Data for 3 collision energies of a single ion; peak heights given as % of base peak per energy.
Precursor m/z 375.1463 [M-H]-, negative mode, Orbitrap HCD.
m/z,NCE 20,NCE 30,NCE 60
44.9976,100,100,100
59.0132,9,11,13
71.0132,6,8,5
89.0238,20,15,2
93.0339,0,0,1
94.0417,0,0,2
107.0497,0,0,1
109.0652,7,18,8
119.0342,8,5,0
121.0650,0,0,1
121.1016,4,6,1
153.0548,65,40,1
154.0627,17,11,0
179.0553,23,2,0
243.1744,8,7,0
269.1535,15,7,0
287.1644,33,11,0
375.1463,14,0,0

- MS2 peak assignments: 287.1644 C18H23O3-, 269.1535 C18H21O2-, 154.0627 C8H10O3-, 153.0548 C8H9O3-, 109.0652 C7H9O-, 59.0132 C2H3O2-, 44.9976 CHO2-
- What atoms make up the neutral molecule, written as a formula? C20H24O7
- Structure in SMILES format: CC(=CC=CC1(C)OC(=O)C23CC=C(C(=O)O)CCC2(O)C1CC3)C(=O)O
- What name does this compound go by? Demethoxydeacetoxypseudolaric acid b
